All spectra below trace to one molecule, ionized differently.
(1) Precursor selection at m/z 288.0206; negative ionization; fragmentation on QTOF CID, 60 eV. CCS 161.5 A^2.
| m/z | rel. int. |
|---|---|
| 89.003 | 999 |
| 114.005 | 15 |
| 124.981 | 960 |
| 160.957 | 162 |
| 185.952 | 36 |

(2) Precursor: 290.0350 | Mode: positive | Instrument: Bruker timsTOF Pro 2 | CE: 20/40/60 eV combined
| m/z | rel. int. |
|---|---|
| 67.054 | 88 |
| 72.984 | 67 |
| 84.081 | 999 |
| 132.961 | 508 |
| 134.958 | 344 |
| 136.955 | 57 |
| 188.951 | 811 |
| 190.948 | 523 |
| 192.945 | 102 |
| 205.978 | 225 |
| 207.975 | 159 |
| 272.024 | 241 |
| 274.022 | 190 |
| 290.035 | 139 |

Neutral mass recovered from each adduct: 289.0279 from 288.0206 as [M-H]-, 289.0277 from 290.0350 as [M+H]+.
- Formula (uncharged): C12H13Cl2NO3
- Exercise: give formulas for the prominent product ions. from the [M-H]- precursor, 185.952 C7H2Cl2NO-, 160.957 C6H3Cl2O-, 124.981 C6H2ClO-, 89.003 C6HO-
- Record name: 3,5-dichloro-2-hydroxy-N-[(1S,2S)-2-hydroxycyclopentyl]benzamide
- Putative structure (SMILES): OC1CCCC1NC(=O)c1cc(Cl)cc(Cl)c1O
